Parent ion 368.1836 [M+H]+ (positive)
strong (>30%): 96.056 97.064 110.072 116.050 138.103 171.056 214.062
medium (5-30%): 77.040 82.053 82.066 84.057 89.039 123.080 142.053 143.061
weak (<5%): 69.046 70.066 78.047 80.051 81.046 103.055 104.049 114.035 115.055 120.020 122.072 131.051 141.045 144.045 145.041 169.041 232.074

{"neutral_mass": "367.1757", "formula": "C18H21N7O2", "precursor_ion": "C18H22N7O2+", "fragments": "214.062 C11H8N3O2+, 171.056 C10H7N2O+, 143.061 C9H7N2+, 138.103 C7H12N3+, 96.056 C4H6N3+", "diagnostic_ions": "77.040 = phenyl", "smiles": "Cc1nnc(C(NC(=O)c2cc(C(N)=O)n(-c3ccccc3)n2)C(C)C)[nH]1", "instrument": "Bruker timsTOF Pro 2", "collision_energy": "60 eV", "ccs": "197.3"}
